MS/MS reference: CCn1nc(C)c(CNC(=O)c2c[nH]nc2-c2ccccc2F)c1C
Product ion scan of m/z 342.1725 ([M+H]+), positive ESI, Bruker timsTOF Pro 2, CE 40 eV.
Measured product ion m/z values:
109.077=47.3; 125.108=7.9; 137.108=100.0; 189.046=18.9
